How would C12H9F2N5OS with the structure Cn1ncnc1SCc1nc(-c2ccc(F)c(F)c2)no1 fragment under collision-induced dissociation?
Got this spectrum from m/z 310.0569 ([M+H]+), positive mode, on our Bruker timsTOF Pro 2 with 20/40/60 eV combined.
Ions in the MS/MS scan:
84.056:56[C3H6N3+] 96.056:2 101.017:3 111.002:2[C4H3N2S+] 113.020:3[C6H3F2+] 128.028:100[C4H6N3S+] 130.024:5 140.031:3 141.015:2 156.023:68 158.019:4 310.057:21[C12H10F2N5OS+]
